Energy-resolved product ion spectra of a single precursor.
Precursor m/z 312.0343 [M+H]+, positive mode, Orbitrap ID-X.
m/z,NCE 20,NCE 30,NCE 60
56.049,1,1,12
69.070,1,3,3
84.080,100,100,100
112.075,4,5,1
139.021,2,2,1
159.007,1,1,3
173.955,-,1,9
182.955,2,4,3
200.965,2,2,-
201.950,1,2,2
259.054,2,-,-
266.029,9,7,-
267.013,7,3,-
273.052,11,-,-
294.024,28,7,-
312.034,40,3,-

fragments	294.024 C12H13BrN3O+; 84.080 C5H10N+; 56.049 C3H6N+
formula	C12H14BrN3O2
smiles	O=C(NC1CCCCNC1=O)c1ccc(Br)cn1
